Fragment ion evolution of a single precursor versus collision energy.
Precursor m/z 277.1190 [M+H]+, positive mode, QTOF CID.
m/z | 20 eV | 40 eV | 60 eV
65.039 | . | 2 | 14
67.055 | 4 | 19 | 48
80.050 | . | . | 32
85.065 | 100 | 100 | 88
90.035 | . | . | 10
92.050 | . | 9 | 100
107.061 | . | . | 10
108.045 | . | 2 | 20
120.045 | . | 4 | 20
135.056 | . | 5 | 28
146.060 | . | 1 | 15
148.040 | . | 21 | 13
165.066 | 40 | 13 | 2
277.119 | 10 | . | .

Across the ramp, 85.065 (C5H9O+) is the base peak at the low end and 92.050 (C6H6N+) at the high end.
fragments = 165.066 C8H9N2O2+, 148.040 C8H6NO2+, 146.060 C9H8NO+, 135.056 C7H7N2O+, 120.045 C7H6NO+, 108.045 C6H6NO+, 107.061 C6H7N2+, 92.050 C6H6N+
formula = C14H16N2O4
smiles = N(C(=O)C1CCCCO1)c1cccc2c1OCC(=O)N2
